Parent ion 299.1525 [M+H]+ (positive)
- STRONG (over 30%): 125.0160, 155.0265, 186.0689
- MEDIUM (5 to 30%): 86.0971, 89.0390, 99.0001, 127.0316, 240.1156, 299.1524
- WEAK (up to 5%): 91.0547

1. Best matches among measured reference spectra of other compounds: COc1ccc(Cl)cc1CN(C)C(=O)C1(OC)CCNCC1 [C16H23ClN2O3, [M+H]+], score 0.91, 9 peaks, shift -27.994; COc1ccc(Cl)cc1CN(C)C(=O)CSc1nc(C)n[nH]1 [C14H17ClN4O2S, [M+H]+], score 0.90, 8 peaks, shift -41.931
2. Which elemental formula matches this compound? C15H23ClN2O2
3. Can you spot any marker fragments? 125.0160 = chlorobenzyl; 91.0547 = benzyl/tropylium
4. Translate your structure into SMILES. COc1ccc(Cl)cc1CN(C)C(=O)C(N)C(C)(C)C
5. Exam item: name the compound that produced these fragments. (2S)-2-amino-N-[(5-chloro-2-methoxyphenyl)methyl]-N,3,3-trimethylbutanamide
6. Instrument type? Bruker timsTOF Pro 2
7. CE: stepped 20/40/60 eV
8. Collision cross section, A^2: 170.6
